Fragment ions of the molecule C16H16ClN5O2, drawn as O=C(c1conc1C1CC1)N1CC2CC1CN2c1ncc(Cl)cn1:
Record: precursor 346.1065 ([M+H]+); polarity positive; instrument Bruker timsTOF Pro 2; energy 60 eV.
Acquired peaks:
{"peakList": {"68.0138": [100, "C3H2NO+"],"80.0503": [25, "C5H6N+"],"82.0657": [20, "C5H8N+"],"108.0449": [45, "C6H6NO+"],"112.9907": [27, "C4H2ClN2+"],"129.0096": 11,"140.0011": [11, "C5H3ClN3+"],"142.0170": [19, "C5H5ClN3+"],"168.0333": [16, "C7H7ClN3+"],"179.0253": 23,"192.0331": [12, "C9H7ClN3+"],"194.0482": [36, "C9H9ClN3+"]}}
